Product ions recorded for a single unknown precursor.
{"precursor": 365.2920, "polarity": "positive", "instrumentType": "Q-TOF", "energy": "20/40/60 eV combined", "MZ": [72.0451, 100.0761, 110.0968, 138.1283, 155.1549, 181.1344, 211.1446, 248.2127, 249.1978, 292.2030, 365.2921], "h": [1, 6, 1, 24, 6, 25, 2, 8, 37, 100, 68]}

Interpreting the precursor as [M+H]+ gives M = 365.2920 - 1.0073, i.e. 364.2847 Da.
Candidates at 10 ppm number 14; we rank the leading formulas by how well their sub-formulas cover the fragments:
C20H36N4O2 +2.5 ppm, 100%
C15H37ClN8 +4.8 ppm, 69%
C17H37FN4O3 -0.7 ppm, 24%
C13H33FN10O +6.7 ppm, 22%
C20H36N4O2 explains m/z 181.1344 as C10H17N2O+, a fragment for which C15H37ClN8 has no subformula.
Most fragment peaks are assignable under C20H36N4O2, so it is kept (+2.5 ppm, RDBE 5).
Product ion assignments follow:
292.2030 C16H26N3O2+, loss of diethylamine (C4H11N)
249.1978 C15H25N2O+, loss of C5H12N2O
248.2127 C15H26N3+, loss of C5H11NO2
181.1344 C10H17N2O+, loss of C10H20N2O
155.1549 C9H19N2+, loss of C11H18N2O2
138.1283 C9H16N+, loss of C11H21N3O2
100.0761 C5H10NO+, loss of C15H27N3O
Cleaved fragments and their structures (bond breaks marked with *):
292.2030 *C(=O)N1CCC(C(=O)N2CCC3(CCNCC3)CC2)CC1
249.1978 *CCC(CC*)C(=O)N1CCC2(CCNCC2)CC1
181.1344 *C(=O)N1CCC2(CCNCC2)CC1
155.1549 *N1CCC2(CCNCC2)CC1
In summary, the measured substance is C1CC2(CCNCC2)CCN1C(=O)C1CCN(C(=O)N(CC)CC)CC1, of composition C20H36N4O2.
